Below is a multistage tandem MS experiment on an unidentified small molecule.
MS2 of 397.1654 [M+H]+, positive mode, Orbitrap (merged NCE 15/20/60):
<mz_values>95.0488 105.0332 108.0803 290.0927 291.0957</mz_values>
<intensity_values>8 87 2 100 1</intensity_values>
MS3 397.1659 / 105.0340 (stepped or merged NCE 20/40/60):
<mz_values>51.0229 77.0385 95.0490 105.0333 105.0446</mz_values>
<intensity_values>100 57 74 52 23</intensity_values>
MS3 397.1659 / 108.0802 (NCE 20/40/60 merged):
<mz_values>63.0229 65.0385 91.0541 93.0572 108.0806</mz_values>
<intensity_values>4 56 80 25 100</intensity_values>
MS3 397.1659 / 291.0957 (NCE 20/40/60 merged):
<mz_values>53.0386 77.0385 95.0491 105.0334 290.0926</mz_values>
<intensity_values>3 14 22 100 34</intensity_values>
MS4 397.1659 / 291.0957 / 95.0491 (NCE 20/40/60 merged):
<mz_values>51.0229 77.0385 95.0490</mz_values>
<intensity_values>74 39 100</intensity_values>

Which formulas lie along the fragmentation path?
C24H21N4O2+, minus C17H16N4O gives C7H5O+
C24H21N4O2+, minus C17H11N3O2 gives C7H10N+
Formula	C24H20N4O2
Smiles	Cc1ccccc1NC(=O)c1cnn(-c2ccccc2)c1NC(=O)c1ccccc1
